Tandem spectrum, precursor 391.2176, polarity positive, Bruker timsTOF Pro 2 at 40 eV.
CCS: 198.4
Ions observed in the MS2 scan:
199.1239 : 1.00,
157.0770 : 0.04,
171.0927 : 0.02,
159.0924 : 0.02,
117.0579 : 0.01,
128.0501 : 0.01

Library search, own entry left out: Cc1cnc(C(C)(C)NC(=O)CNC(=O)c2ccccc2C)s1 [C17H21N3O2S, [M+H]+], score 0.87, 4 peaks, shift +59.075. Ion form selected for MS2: [M+H]+. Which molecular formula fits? C20H30N4O2S. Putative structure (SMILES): CC(C)c1nn(-c2ccccc2)cc1CNC1CCCCC1NS(C)(=O)=O.
